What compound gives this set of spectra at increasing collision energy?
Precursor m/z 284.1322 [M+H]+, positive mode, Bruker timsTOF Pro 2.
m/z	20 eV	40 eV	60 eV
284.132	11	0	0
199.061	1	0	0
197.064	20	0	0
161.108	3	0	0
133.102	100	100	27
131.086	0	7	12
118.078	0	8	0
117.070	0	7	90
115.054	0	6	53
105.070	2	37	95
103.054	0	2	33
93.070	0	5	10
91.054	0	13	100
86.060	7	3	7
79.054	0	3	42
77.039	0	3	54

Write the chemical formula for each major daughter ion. 197.064 C10H13O2S+, 133.102 C10H13+, 131.086 C10H11+, 117.070 C9H9+, 115.054 C9H7+, 77.039 C6H5+. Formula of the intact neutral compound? C14H21NO3S. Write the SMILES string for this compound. Cc1cc(S(=O)(=O)N2CCOCC2)c(C)c(C)c1C.
